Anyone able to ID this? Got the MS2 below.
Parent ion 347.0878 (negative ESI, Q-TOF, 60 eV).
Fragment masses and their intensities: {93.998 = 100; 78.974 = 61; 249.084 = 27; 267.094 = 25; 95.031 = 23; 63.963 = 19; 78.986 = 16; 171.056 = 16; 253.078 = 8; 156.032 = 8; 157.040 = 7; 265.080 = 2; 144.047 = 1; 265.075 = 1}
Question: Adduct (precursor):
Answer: [M-H]-
Question: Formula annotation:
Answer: C17H17FN2O3S
Question: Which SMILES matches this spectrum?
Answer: CS(=O)(=O)N1CCc2c(cccc2NC(=O)c2ccc(F)cc2)C1
Question: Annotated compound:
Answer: 4-fluoro-N-(2-methanesulfonyl-1,2,3,4-tetrahydroisoquinolin-5-yl)benzamide
